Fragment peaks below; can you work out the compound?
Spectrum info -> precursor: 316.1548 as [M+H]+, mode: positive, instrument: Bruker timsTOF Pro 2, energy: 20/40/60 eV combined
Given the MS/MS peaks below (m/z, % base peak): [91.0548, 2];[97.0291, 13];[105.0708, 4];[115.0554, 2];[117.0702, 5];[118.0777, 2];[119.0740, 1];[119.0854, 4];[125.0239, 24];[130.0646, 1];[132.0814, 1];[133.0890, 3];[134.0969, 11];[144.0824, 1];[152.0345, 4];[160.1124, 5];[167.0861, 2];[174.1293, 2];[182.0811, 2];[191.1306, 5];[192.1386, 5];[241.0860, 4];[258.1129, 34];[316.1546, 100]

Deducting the [M+H]+ adduct from the precursor gives 316.1548 - 1.0073 = 315.1475 Da.
Considering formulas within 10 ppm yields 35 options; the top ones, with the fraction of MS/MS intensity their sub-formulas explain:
C18H21NO4 +1.5 ppm, 100%
C16H23F2NOS +2.2 ppm, 89%
C13H22ClN5O2 +4.2 ppm, 95%
C12H22N5O3P +4.8 ppm, 100%
C11H18FN7O3 +6.4 ppm, 100%
Coverage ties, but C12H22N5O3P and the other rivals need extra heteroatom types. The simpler C18H21NO4 is right (+1.5 ppm; RDBE 9).
Going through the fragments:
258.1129 C15H16NO3+, loss of C3H6O
192.1386 C12H18NO+, loss of C6H4O3
134.0969 C9H12N+, loss of C9H10O4
125.0239 C6H5O3+, loss of C12H17NO
97.0291 C5H5O2+, loss of C13H17NO2
Confirmed: Cc1ccccc1C1CN(Cc2cc(=O)c(O)co2)C(C)CO1 (C18H21NO4).
